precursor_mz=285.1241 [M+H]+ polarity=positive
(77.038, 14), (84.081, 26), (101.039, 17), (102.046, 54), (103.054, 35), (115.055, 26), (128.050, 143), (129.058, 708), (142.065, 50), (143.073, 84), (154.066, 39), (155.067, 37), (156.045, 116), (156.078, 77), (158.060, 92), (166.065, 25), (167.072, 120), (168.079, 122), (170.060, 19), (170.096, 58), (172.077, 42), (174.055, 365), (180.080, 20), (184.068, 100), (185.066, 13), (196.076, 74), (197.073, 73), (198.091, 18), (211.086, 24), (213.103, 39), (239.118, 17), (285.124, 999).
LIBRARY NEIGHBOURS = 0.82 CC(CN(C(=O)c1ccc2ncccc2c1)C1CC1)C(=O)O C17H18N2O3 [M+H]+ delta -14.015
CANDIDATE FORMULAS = C10H22Cl2N4O (-0.9 ppm), C16H16N2O3 (+2.6 ppm), C14H18F2N2S (+3.3 ppm), C11H17ClN6O (+5.6 ppm); 31 CHNOPSFCl formulas within 10 ppm
FORMULA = C16H16N2O3
FRAGMENTS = 156.045 C10H6NO+; 129.058 C9H7N+; 128.050 C9H6N+
SMILES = CC(C(=O)O)N(C(=O)c1cccc2ccncc12)C1CC1
INSTRUMENT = Bruker timsTOF Pro 2
COLLISION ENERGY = 20/40/60 eV combined
CCS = 163.1
